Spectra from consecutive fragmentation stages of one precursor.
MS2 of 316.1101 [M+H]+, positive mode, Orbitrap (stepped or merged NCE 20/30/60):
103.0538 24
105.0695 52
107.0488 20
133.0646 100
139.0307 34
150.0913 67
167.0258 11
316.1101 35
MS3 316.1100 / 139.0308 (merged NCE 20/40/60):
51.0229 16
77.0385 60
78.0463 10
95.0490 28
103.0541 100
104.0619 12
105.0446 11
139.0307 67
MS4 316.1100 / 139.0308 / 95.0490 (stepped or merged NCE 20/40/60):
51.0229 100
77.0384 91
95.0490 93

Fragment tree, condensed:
C18H19ClNO2+, minus C10H11NO2 gives C8H8Cl+
FORMULA	C18H18ClNO2
SMILES	O=C(CCc1cccc(Cl)c1)NCC1COc2ccccc21
